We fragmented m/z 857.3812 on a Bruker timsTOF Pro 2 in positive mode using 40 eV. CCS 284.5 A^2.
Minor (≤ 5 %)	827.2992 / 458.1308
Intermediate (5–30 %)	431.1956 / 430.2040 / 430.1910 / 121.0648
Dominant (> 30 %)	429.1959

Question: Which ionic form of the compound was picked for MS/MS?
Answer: [2M+H]+
Question: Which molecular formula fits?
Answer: C22H28N4O3S
Question: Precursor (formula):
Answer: C44H57N8O6S2+
Question: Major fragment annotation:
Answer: 121.0648 C8H9O+
Question: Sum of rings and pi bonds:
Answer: 11
Question: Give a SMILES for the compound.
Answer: c1(CN(C(=O)c2sc(-c3cnn(C)c3)nc2C)C(CO)C(C)C)ccc(OC)cc1
